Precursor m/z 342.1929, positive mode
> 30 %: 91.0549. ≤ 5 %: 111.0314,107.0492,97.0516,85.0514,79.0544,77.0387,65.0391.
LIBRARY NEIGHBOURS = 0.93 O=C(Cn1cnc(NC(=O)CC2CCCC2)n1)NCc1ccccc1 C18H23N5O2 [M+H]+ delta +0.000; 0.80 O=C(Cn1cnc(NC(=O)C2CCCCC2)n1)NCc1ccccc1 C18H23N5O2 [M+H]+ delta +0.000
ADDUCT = [M+H]+
NEUTRAL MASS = 341.1852
FORMULA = C18H23N5O2
FRAGMENTS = 91.0549 C7H7+, 65.0391 C5H5+
DIAGNOSTIC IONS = 91.0549 = benzyl/tropylium
SMILES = CC(CC(=O)Nc1ncn(CC(=O)NCc2ccccc2)n1)C1CC1
INSTRUMENT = Bruker timsTOF Pro 2
COLLISION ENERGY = 60 eV
CCS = 195.3
